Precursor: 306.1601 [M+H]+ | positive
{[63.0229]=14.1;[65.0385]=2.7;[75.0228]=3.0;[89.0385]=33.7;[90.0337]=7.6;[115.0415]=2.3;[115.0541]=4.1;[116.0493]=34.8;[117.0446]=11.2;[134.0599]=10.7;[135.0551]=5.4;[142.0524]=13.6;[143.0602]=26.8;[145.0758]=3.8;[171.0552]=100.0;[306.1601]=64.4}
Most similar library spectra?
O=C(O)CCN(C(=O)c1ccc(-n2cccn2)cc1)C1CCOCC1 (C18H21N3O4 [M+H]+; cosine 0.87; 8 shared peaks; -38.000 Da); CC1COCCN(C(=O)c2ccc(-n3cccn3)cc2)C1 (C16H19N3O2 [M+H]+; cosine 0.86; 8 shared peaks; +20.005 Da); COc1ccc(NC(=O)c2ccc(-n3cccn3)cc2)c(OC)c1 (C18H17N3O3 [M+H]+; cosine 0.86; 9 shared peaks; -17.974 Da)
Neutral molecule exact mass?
305.1528
What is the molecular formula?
C19H19N3O
Major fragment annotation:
171.0552 C10H7N2O+; 116.0493 C8H6N+; 89.0385 C7H5+
Structure, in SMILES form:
CCc1cccc(C)c1NC(=O)c1ccc(-n2cccn2)cc1
Instrument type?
Orbitrap ID-X, MSn scans merged into one pseudo-MS2
Collision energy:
NCE 20/40/45/60 merged
